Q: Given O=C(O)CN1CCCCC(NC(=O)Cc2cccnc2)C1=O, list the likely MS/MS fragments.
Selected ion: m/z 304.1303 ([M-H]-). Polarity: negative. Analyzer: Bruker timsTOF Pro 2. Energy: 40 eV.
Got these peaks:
mass/charge:
92.0505 118.0298 119.0618 167.0823
Abund:
100 6 5 3
assignment:
[C6H6N-] [C7H4NO-] [C7H7N2-] [C8H11N2O2-]
CCS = 172.3
